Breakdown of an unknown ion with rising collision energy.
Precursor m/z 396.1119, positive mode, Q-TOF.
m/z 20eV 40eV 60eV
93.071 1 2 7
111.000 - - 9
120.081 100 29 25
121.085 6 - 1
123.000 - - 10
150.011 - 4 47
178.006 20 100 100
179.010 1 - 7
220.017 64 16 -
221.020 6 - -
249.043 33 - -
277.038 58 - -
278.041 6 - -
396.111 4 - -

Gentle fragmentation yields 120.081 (C8H10N+) as the main ion, while stronger fragmentation makes 178.006 (C9H5ClNO+) the main ion.
Adduct	[M+H]+
Fragments	277.038 C13H10ClN2O3+; 249.043 C12H10ClN2O2+; 220.017 C11H7ClNO2+; 178.006 C9H5ClNO+; 150.011 C8H5ClN+; 120.081 C8H10N+
Formula	C21H18ClN3O3
Smiles	Cc1onc(-c2ccccc2Cl)c1C(=O)NCC(=O)N1Cc2ccccc2C1
Name	3-(2-chlorophenyl)-N-[2-(2,3-dihydro-1H-isoindol-2-yl)-2-oxoethyl]-5-methyl-1,2-oxazole-4-carboxamide
